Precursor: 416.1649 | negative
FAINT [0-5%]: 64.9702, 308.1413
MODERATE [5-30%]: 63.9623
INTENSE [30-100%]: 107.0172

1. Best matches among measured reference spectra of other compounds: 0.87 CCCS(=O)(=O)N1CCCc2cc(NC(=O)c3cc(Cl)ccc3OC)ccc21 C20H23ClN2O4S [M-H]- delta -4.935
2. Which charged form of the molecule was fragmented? [M-H]-
3. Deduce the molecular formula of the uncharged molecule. C21H27N3O4S
4. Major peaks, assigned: 107.0172 C3H7O2S-; 63.9623 O2S-
5. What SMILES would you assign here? CCCS(=O)(=O)N1CCCc2cc(NC(=O)Nc3ccccc3OCC)ccc21
6. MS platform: Orbitrap ID-X
7. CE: NCE 15%
